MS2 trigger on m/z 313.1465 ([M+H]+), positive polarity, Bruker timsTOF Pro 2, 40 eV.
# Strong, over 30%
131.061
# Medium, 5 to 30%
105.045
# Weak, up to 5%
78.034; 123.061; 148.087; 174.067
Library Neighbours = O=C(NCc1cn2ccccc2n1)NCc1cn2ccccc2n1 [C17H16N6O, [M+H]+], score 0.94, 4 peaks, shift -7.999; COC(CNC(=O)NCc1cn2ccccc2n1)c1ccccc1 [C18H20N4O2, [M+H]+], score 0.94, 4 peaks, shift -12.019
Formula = C17H17FN4O
Fragments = 148.087 C8H10N3+, 131.061 C8H7N2+
Name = 1-[2-(2-fluorophenyl)ethyl]-3-({imidazo[1,2-a]pyridin-2-yl}methyl)urea
Smiles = O=C(NCCc1ccccc1F)NCc1cn2ccccc2n1
